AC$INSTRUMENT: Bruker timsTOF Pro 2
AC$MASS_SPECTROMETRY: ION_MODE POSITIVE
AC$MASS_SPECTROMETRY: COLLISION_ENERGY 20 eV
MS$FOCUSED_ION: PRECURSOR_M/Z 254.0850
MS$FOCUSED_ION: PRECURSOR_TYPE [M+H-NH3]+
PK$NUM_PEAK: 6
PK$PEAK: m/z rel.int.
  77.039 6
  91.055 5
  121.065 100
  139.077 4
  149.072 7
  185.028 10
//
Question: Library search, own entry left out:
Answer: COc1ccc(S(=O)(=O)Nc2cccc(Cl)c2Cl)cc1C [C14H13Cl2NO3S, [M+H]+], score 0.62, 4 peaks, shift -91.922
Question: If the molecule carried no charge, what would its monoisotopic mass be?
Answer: 270.1038
Question: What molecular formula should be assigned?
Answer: C12H18N2O3S
Question: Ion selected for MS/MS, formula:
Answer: C12H16NO3S+
Question: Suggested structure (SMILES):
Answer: CCOc1cccc(S(=O)(=O)NC2CC(N)C2)c1
